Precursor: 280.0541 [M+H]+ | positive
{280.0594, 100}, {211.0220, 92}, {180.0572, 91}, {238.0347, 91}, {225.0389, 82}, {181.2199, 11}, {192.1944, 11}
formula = C15H9N3OS
smiles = O=c1c(=Cc2cccc3ccccc23)sc2ncnn12
name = 5-[(naphthalen-1-yl)methylidene]-5H,6H-[1,2,4]triazolo[3,2-b][1,3]thiazol-6-one
instrument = Bruker timsTOF Pro 2
collision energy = 20 eV
ccs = 164.6
